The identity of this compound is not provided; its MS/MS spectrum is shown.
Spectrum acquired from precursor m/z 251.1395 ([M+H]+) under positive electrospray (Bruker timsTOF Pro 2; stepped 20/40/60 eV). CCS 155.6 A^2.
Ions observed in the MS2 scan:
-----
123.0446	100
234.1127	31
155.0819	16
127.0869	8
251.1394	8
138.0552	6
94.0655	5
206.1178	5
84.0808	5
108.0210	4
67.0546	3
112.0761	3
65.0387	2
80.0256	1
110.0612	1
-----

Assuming [M+H]+, what neutral mass results? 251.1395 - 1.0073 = 250.1322 Da.
Against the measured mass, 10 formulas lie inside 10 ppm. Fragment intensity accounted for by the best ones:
C13H18N2O3 +1.9 ppm, 99%
C8H19ClN6O +5.3 ppm, 86%
C7H19N6O2P +6.0 ppm, 44%
Given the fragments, C13H18N2O3 is the most plausible formula (+1.9 ppm; RDBE 6).
Going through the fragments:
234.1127 C13H16NO3+, loss of ammonia (H3N)
206.1178 C12H16NO2+, loss of formamide (or NH3 + CO) (CH3NO)
155.0819 C7H11N2O2+, loss of C6H8O
138.0552 C7H8NO2+, loss of C6H11NO
127.0869 C6H11N2O+, loss of C7H8O2
123.0446 C7H7O2+, loss of C6H12N2O
94.0655 C6H8N+, loss of C7H11NO3
Structural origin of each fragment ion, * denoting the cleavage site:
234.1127 *C(=O)C1CCCN(C(=O)c2ccc(CC)o2)C1
206.1178 *C1CCCN(C(=O)c2ccc(CC)o2)C1
155.0819 *C(=O)N1CCCC(C(N)=O)C1
127.0869 *N1CCCC(C(N)=O)C1
Compound: 1-(5-ethylfuran-2-carbonyl)piperidine-3-carboxamide. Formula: C13H18N2O3. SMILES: CCc1ccc(C(=O)N2CCCC(C(N)=O)C2)o1.
